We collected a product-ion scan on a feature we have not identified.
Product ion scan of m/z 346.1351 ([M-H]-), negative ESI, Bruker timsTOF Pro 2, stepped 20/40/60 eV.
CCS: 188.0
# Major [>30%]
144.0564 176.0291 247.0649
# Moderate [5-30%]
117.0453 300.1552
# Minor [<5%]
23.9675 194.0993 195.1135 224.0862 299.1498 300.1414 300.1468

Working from [M-H]-: M = 346.1351 + 1.0073 = 347.1424 Da.
The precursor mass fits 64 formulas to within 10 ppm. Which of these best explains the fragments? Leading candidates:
C16H21N5O2S +2.2 ppm, 100%
C14H26N3O3PS -2.5 ppm, 94%
C14H23FN3O4P +3.9 ppm, 94%
C11H22ClN9S +4.7 ppm, 100%
Coverage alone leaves C16H21N5O2S and C11H22ClN9S tied. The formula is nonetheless C16H21N5O2S (+2.2 ppm, RDBE 9).
Assign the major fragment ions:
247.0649 C11H11N4OS-, loss of C5H9NO
176.0291 C8H6N3S-, loss of C8H14N2O2
117.0453 C7H5N2-, loss of C9H15N3O2S
Our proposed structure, CC(Sc1nncn1-c1ccccc1)C(=O)NC(=O)NC(C)(C)C, matches the formula C16H21N5O2S.
